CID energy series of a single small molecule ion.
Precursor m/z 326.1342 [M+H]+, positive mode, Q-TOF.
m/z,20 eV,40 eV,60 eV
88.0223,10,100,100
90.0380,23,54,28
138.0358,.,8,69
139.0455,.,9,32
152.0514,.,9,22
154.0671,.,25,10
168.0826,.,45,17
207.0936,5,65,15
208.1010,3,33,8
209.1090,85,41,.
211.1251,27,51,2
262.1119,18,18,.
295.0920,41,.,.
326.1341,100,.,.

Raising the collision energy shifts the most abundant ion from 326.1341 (C15H21FN3O2S+) to 88.0223 (C3H6NS+).
formula	C15H20FN3O2S
smiles	COc1cc(F)ccc1N1CCN(C(=O)C2CSCN2)CC1
